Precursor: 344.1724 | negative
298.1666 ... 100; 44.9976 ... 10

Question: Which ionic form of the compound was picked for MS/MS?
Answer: [M+HCOO]-
Question: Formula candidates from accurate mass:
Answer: C16H29NS2 (+0.2 ppm), C12H26FNO6 (-0.7 ppm), C16H21N5O (-1.4 ppm), C8H23ClFN9 (-2.3 ppm), C13H27F2NO2S (+3.8 ppm); 8 CHNOPSFCl formulas within 5 ppm
Question: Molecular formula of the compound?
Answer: C16H21N5O
Question: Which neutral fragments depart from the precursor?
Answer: CH2O2 (formic acid from the adduct) to 298.1666
Question: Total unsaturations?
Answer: 9
Question: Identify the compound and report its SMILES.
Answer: c1(NC(=O)N2CCC(Cc3cnn(C)c3)C2)ccnc(C)c1
Question: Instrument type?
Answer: Orbitrap ID-X
Question: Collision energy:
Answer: NCE 15
